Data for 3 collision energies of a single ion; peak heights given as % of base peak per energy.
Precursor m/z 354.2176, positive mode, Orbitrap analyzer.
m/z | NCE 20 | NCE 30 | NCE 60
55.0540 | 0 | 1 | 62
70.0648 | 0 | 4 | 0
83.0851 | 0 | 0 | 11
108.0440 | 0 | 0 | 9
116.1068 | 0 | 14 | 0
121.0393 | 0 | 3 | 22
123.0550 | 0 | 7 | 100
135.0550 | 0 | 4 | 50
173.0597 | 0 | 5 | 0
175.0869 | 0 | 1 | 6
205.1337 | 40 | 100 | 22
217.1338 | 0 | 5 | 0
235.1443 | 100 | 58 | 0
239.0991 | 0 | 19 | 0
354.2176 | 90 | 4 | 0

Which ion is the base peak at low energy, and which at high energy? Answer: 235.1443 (C13H19N2O2+) and 123.0550 (C6H7N2O+), respectively.
- Which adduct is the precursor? [M+H]+
- Annotate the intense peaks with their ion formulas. 235.1443 C13H19N2O2+, 205.1337 C12H17N2O+, 135.0550 C7H7N2O+, 123.0550 C6H7N2O+, 121.0393 C6H5N2O+, 116.1068 C6H14NO+, 83.0851 C6H11+, 55.0540 C4H7+
- Proposed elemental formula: C21H27N3O2
- Suggested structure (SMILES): O=C(c1cccnc1NCC(CC)(CC)CO)N1CCc2ccccc21
